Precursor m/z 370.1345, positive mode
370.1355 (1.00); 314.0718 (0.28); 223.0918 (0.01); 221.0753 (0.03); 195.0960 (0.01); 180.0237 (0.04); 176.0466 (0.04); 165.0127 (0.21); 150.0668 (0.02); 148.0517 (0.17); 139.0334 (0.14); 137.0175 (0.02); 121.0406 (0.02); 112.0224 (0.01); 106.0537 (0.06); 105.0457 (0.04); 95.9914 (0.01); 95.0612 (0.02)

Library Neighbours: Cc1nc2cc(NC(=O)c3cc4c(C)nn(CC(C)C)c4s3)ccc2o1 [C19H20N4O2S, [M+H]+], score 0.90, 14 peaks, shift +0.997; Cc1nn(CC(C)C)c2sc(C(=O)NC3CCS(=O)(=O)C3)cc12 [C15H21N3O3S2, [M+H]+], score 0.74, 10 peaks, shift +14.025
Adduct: [M+H]+
Formula: C18H19N5O2S
Fragments: 314.0718 C14H12N5O2S+, 165.0127 C7H5N2OS+, 148.0517 C7H6N3O+
Neutral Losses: C4H8 (butene) to 314.0718
Smiles: Cc1nn(CC(C)C)c2sc(C(=O)Nc3ccc4[nH]c(=O)[nH]c4c3)cc12
Instrument: Bruker timsTOF Pro 2
Collision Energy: 20/40/60 eV combined
Ccs: 198.5
